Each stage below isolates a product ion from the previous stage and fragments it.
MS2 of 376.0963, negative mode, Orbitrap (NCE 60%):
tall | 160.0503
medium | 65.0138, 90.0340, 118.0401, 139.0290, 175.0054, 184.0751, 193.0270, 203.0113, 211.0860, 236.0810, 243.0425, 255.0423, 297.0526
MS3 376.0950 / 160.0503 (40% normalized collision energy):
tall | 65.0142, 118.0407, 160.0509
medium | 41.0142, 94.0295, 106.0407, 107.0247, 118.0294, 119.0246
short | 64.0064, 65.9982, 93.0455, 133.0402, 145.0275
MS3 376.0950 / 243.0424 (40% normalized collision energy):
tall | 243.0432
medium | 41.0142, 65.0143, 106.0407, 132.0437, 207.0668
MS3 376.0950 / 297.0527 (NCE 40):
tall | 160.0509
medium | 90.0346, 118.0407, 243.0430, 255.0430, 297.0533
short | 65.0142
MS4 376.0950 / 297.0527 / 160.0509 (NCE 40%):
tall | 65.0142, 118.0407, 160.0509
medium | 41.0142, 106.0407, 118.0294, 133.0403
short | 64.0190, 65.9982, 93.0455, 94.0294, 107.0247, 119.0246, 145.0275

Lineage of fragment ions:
C20H15ClN5O-, minus C8H7NO gives C12H8ClN4-
C20H15ClN5O-, minus C5H5N gives C15H10ClN4O-, minus C7H4ClN gives C8H6N3O-
Q: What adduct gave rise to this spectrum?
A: [M-H]-
Q: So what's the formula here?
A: C20H16ClN5O
Q: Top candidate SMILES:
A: O=C1CCCC2=C1C(c1ccccc1Cl)N1NC(c3ccncc3)=NC1=N2
